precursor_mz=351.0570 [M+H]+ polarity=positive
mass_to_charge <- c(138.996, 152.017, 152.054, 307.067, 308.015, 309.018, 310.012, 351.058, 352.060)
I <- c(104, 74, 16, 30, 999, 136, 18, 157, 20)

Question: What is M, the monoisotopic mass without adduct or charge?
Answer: 350.0492
Question: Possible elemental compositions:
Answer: C16H15ClN2O3S (+1.5 ppm), C9H15ClF3N4O3P (-7.2 ppm), C14H14F3O5P (-9.6 ppm); 136 CHNOPSFCl formulas within 10 ppm
Question: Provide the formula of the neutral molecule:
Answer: C16H15ClN2O3S
Question: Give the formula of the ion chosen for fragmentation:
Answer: C16H16ClN2O3S+
Question: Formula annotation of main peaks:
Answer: 308.015 C14H11ClNO3S+; 307.067 C15H16ClN2OS+; 152.017 C7H6NOS+
Question: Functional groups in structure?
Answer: carboxylic acid, amide, tertiary amine, benzene ring, thiophene, aryl chloride
Question: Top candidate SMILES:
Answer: CN1CCc2c(sc(NC(=O)c3ccc(Cl)cc3)c2C(=O)O)C1
Question: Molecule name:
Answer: 2-(4-chlorobenzamido)-6-methyl-4H,5H,6H,7H-thieno[2,3-c]pyridine-3-carboxylic acid
Question: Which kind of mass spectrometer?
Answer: Bruker timsTOF Pro 2
Question: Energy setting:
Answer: 20 eV
Question: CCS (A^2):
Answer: 185.7
